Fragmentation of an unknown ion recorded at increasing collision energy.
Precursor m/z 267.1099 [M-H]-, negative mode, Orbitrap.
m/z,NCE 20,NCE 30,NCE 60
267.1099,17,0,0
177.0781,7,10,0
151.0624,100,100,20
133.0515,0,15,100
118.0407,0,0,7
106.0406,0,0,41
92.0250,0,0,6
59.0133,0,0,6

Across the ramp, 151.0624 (C6H7N4O-) is the base peak at the low end and 133.0515 (C6H5N4-) at the high end.
{"fragments": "151.0624 C6H7N4O-; 133.0515 C6H5N4-; 106.0406 C5H4N3-", "formula": "C11H16N4O4", "class": "Organoheterocyclic compounds > Imidazodiazepines", "smiles": "OCC1OC(n2cnc3c2NC=NCC3O)CC1O", "name": "pentostatin"}
